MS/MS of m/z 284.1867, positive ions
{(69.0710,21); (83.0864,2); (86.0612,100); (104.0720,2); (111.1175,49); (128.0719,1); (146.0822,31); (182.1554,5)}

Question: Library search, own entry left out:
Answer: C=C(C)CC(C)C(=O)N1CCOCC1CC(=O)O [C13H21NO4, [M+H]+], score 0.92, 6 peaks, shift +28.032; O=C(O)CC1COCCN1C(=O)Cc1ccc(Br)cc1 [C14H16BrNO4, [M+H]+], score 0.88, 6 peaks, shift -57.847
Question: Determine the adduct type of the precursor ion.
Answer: [M+H]+
Question: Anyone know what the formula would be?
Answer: C15H25NO4
Question: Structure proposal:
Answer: CCC1CCC(C(=O)N2CCOCC2CC(=O)O)CC1
Question: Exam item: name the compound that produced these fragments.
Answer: 2-{4-[(1s,4r)-4-ethylcyclohexanecarbonyl]morpholin-3-yl}acetic acid
Question: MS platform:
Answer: Bruker timsTOF Pro 2
Question: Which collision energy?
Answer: 40 eV
Question: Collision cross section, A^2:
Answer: 167.7
